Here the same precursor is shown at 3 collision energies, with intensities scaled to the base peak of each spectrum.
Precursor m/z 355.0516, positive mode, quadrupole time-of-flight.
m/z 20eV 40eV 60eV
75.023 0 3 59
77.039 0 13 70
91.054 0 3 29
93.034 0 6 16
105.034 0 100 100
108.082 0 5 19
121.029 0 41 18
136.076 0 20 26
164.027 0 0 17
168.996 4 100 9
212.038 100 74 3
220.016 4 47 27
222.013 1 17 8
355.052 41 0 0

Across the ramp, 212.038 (C9H10NO3S+) is the base peak at the low end and 105.034 (C7H5O+) at the high end.
ADDUCT	[M+H]+
FRAGMENTS	212.038 C9H10NO3S+; 168.996 C7H5O3S+; 121.029 C7H5O2+; 105.034 C7H5O+; 93.034 C6H5O+; 77.039 C6H5+; 75.023 C6H3+
FORMULA	C15H15ClN2O4S
SMILES	CCNS(=O)(=O)c1cccc(C(=O)Nc2cccc(Cl)c2O)c1
